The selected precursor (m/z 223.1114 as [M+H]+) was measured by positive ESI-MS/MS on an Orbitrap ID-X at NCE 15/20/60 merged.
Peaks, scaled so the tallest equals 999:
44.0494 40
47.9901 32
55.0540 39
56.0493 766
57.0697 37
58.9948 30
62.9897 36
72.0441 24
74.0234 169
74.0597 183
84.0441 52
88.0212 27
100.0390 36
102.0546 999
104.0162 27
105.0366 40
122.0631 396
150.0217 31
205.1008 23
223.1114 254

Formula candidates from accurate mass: C6H12F2N6O (+0.3 ppm), C8H18N2O3S (+1.4 ppm), C8H16ClFN4 (-2.8 ppm), C11H14F4 (+4.3 ppm); 5 CHNOPSFCl formulas within 5 ppm. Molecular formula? C8H18N2O3S. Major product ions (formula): 122.0631 C4H12NOS+, 102.0546 C4H8NO2+, 74.0597 C3H8NO+, 74.0234 C2H4NO2+, 56.0493 C3H6N+. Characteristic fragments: 57.0697 = butyl cation. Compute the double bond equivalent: 1. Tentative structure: CCCCS(=N)(=O)CCC(N)C(=O)O.
